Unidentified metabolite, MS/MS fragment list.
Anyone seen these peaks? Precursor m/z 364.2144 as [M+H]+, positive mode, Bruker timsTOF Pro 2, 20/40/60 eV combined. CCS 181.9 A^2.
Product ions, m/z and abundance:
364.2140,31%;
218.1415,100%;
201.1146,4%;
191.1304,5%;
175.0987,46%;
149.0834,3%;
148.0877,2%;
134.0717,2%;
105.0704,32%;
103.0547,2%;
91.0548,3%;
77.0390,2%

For [M+H]+ the neutral molecule weighs 364.2144 - 1.0073 = 363.2071.
Got 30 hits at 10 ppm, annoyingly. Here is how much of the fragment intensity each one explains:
C18H26FN5O2 +0.2 ppm, 100%
C21H25N5O +3.3 ppm, 100%
C20H29NO5 +7.0 ppm, 100%
The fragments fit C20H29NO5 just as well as C21H25N5O, but the true formula is C21H25N5O (+3.3 ppm, RDBE 12).
Peak-by-peak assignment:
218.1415 C11H16N5+, loss of C10H10O
201.1146 C11H13N4+, loss of C10H13NO
191.1304 C10H15N4+, loss of C11H11NO
175.0987 C9H11N4+, loss of C12H15NO
105.0704 C8H9+, loss of C13H17N5O
Annotation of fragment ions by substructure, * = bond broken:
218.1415 *N1CCN(c2nnc(C)c(C)c2C#N)CC1
201.1146 *CCN(CC*)c1nnc(C)c(C)c1C#N
191.1304 *c1c(N2CCN(*)CC2)nnc(C)c1C
105.0704 *C(C)c1ccccc1
Here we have 5,6-dimethyl-3-[4-(3-phenylbutanoyl)piperazin-1-yl]pyridazine-4-carbonitrile, C21H25N5O, whose SMILES is Cc1nnc(N2CCN(C(=O)CC(C)c3ccccc3)CC2)c(C#N)c1C.
Some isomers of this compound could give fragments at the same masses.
